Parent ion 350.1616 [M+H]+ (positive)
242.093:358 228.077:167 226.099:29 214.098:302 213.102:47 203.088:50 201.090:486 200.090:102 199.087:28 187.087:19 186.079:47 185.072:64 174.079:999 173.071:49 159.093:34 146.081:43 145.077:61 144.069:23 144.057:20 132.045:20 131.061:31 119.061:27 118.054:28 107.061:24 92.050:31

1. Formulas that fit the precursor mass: C19H19N5O2 (+1.3 ppm), C15H24FNO7 (+1.8 ppm), C9H25F2N7OS2 (+3.8 ppm), C17H18F3N5 (+8.3 ppm); 54 CHNOPSFCl formulas within 10 ppm
2. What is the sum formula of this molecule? C19H19N5O2
3. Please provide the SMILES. C#CCCC1(CCC(=O)Nc2ccc3nc4n(c(=O)c3c2)CCC4)N=N1
4. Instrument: Bruker timsTOF Pro 2
5. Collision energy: 60 eV
6. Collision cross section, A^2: 190.8
